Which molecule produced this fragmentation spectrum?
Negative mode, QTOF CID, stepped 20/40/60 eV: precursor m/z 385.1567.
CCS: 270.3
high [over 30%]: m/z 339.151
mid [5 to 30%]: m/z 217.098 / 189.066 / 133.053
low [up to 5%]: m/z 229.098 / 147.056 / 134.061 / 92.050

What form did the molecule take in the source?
[M+HCOO]-
Monoisotopic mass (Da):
340.1587
Ion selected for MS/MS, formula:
C21H22FN2O4-
Major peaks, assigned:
339.151 C20H20FN2O2-; 217.098 C12H13N2O2-; 189.066 C10H9N2O2-; 133.053 C8H7NO-
Looking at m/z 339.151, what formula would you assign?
C20H20FN2O2-
Observed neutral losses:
CH2O2 (formic acid from the adduct) to 339.151
Which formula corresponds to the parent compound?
C20H21FN2O2
How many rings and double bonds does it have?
11
What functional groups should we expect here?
amide, benzene ring, aryl fluoride
Structure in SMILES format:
CC(=O)Nc1ccc(C(=O)N(CCc2cccc(F)c2)C2CC2)cc1
